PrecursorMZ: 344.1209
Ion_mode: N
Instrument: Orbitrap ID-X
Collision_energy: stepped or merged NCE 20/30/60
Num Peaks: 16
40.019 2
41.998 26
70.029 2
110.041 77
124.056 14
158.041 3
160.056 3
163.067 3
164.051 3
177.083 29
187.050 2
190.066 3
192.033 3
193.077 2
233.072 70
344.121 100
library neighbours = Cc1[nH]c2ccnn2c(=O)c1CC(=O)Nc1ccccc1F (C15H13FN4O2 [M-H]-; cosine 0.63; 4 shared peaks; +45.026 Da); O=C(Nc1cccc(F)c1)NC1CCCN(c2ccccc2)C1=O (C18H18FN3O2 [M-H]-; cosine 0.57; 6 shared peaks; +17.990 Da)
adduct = [M-H]-
candidate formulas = C10H21F2N5O4S (-0.2 ppm), C18H17F2N3O2 (-2.0 ppm), C12H22ClF2N3O4 (+4.3 ppm); 36 CHNOPSFCl formulas within 5 ppm
formula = C18H17F2N3O2
precursor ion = C18H16F2N3O2-
fragments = 177.083 C10H10FN2-; 110.041 C6H5FN-; 41.998 CNO-
name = 3-[1-(4-FLUORO-3-METHYLPHENYL)-2-OXOPYRROLIDIN-3-YL]-1-(4-FLUOROPHENYL)UREA
smiles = Cc1cc(N2CCC(NC(=O)Nc3ccc(F)cc3)C2=O)ccc1F
